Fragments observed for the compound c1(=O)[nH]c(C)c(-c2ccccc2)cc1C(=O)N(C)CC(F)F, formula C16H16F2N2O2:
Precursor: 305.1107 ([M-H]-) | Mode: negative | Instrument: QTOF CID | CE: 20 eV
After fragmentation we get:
**<5%** 208.076	250.075 [C15H10N2O2-]
**5-30%** 237.103 [C15H13N2O-]
**>30%** 265.098 [C16H13N2O2-]	285.104 [C16H14FN2O2-]	305.111 [C16H15F2N2O2-]
CCS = 172.5
